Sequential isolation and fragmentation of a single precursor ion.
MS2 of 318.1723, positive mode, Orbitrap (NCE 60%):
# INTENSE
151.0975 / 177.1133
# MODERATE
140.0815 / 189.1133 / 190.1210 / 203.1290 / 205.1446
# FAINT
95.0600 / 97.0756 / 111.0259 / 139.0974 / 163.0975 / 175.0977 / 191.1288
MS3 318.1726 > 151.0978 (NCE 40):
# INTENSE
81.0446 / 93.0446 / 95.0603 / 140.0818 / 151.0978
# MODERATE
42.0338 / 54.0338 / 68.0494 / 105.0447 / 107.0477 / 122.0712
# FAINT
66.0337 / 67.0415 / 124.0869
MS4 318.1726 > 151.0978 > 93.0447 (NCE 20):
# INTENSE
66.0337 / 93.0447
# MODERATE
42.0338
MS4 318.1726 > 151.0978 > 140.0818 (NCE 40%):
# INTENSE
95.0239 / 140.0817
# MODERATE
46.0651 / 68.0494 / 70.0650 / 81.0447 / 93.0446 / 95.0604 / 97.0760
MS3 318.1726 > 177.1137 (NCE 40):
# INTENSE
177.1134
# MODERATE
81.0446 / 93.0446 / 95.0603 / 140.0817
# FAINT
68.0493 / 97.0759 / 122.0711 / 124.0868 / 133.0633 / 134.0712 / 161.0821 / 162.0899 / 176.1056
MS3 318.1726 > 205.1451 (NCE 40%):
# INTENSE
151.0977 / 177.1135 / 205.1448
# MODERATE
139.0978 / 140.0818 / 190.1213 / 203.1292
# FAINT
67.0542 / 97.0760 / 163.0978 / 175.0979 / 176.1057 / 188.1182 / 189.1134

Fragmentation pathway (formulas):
C16H21FN5O+ -(C9H10FNO)-> C7H11N4+ -(C2H6N2)-> C5H5N2+
C16H21FN5O+ -(C7H8FNO)-> C9H13N4+
C16H21FN5O+ -(C5H4FNO)-> C11H17N4+
Precursor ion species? [M+H]+
Formula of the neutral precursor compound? C16H20FN5O
Annotated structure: CN(C)c1ccnc(N2CCC(COc3ccc(F)cn3)C2)n1
